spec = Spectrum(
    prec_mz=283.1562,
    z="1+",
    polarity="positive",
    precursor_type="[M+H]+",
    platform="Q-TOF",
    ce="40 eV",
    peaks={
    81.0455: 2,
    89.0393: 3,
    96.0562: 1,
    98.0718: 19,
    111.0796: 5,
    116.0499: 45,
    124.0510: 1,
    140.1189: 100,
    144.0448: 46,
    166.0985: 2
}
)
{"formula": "C16H18N4O", "smiles": "CCCc1cc(NC(=O)c2cccc3cc[nH]c23)n(C)n1"}
